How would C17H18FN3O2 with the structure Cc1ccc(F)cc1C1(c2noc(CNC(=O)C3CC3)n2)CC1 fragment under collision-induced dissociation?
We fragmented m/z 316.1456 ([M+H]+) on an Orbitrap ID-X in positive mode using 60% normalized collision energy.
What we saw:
abundant (30-100%): 69.0332
less abundant (5-30%): 41.0384, 109.0446, 147.0603, 149.0634, 176.0746
low abundance (0-5%): 134.0526, 145.0647, 146.0525, 148.0556, 162.0714, 164.0872, 174.0714
